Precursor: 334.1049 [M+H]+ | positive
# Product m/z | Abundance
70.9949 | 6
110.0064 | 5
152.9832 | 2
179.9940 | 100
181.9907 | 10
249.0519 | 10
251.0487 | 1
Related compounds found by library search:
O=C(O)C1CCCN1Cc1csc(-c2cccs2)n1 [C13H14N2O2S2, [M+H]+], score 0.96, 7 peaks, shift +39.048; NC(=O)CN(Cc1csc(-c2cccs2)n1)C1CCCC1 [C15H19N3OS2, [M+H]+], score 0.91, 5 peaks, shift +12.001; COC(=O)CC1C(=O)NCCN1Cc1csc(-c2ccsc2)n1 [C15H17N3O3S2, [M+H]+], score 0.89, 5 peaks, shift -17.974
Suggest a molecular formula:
C16H19N3OS2
What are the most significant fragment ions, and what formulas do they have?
249.0519 C12H13N2S2+; 179.9940 C8H6NS2+; 110.0064 C5H4NS+
Substructure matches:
amide; tertiary amine; pyrrolidine; thiophene; thiazole
Putative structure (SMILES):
O=C(NC1CC1)C1CCCN1Cc1csc(-c2ccsc2)n1
Molecule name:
N-cyclopropyl-1-{[2-(thiophen-3-yl)-1,3-thiazol-4-yl]methyl}pyrrolidine-2-carboxamide
Instrument:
Bruker timsTOF Pro 2
Energy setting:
40 eV
Collision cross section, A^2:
176.7
